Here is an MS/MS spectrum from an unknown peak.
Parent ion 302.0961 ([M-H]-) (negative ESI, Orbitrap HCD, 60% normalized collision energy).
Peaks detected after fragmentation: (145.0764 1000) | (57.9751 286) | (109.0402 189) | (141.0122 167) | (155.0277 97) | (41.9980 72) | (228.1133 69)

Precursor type [M-H]-; M(neutral) = 302.0961 + 1.0073 = 303.1034 Da.
22 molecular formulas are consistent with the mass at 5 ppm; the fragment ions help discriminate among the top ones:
C10H18ClN7S +0.3 ppm, 72%
C12H15F2N3O4 +1.0 ppm, 67%
C8H14FN9OS +2.5 ppm, 100%
C15H17N3O2S -2.5 ppm, 100%
C7H19ClFN7OS -3.5 ppm, 76%
Fragment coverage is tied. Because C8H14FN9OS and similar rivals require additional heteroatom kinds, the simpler C15H17N3O2S is chosen (-2.5 ppm; RDBE 9).
Subformula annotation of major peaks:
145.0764 C9H9N2-, loss of C6H7NO2S
109.0402 C5H5N2O-, loss of C10H11NOS
41.9980 CNO-, loss of C14H16N2OS; cyanate
Fragments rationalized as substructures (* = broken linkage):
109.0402 *C(*)Oc1cnccn1
Solution: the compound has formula C15H17N3O2S and SMILES C1CC(NC(=O)c2cccs2)CCC1Oc1cnccn1.
